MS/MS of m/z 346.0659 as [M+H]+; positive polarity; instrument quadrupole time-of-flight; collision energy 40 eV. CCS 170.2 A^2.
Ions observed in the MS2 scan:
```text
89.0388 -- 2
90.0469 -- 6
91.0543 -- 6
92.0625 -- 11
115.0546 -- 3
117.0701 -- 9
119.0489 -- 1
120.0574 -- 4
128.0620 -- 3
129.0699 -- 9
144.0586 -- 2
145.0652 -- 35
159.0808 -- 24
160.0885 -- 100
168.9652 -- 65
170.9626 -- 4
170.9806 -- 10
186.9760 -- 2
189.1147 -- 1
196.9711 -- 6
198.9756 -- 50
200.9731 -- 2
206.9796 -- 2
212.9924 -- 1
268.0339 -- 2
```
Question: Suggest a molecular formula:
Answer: C14H20BrNO4
Question: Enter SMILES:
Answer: COCC(=O)NCC(CO)Cc1cc(Br)ccc1OC
